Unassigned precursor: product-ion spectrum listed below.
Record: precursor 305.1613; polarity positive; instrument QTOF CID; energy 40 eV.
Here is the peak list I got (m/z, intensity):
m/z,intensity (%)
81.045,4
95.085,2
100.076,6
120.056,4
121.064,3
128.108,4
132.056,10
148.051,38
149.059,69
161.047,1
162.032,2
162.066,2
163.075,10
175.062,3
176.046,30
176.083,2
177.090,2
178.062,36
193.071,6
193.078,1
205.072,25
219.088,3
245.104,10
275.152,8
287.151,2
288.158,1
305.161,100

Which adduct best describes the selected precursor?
[M+H]+
Neutral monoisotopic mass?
304.1535
Calculated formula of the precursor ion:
C15H21N4O3+
Major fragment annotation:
178.062 C8H8N3O2+, 176.046 C8H6N3O2+, 148.051 C7H6N3O+
Note: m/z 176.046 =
C8H6N3O2+
Q: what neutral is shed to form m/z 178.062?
C7H13NO
Deduce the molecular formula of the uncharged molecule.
C15H20N4O3
What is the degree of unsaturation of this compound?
8
Can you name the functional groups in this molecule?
amide, alcohol, pyridine, pyrrolidine, imidazole
Write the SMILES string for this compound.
N1(C(=O)c2cc(=O)[nH]c3ncn(C)c23)CCC(CO)C1CC
